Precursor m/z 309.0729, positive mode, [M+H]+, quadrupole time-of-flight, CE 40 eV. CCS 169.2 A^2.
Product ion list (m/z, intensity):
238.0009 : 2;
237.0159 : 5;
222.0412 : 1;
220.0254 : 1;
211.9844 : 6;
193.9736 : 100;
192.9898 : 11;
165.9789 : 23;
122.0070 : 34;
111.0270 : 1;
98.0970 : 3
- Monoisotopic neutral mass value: 308.0653
- Determine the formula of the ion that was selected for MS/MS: C14H17N2O2S2+
- MS2 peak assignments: 237.0159 C10H9N2OS2+; 193.9736 C8H4NOS2+; 192.9898 C8H5N2S2+; 165.9789 C7H4NS2+; 98.0970 C6H12N+
- Peak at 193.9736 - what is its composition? C8H4NOS2+
- Single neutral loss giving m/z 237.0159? C4H8O
- What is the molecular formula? C14H16N2O2S2
- What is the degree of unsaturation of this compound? 8
- Substructures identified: amide; morpholine; thiophene; thiazole
- Which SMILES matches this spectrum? CC1(C)CN(C(=O)c2csc(-c3cccs3)n2)CCO1
